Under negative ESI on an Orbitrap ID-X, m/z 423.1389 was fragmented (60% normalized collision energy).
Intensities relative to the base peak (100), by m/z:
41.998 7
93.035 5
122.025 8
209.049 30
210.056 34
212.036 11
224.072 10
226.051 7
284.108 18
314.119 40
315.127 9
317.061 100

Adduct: [M-H]-
Neutral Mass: 424.1457
Precursor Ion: C23H23N2O4S-
Fragments: 314.119 C21H16NO2-, 210.056 C13H8NO2-, 209.049 C13H7NO2-
Diagnostic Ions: 41.998 = cyanate
Formula: C23H24N2O4S
Rdbe: 13
Groups: amide; sulfonamide; benzene ring
Smiles: CN(C)S(=O)(=O)c1ccc(NC(=O)c2ccc(OCCc3ccccc3)cc2)cc1
Name: N-{4-[(dimethylamino)sulfonyl]phenyl}-4-(2-phenylethoxy)benzamide
